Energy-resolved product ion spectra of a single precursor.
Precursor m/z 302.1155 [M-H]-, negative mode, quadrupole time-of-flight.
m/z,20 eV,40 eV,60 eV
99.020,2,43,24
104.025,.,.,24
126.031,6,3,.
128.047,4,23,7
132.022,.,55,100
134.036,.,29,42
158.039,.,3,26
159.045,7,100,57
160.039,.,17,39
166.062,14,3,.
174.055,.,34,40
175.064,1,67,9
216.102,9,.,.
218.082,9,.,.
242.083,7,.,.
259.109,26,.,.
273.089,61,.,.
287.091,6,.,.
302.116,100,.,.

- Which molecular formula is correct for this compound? C15H17N3O4
- Canonical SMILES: COc1cccc2cc(C(C)NC(=O)C3CNC(=O)N3)oc12
- Best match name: N-[1-(7-methoxy-1-benzofuran-2-yl)ethyl]-2-oxoimidazolidine-4-carboxamide
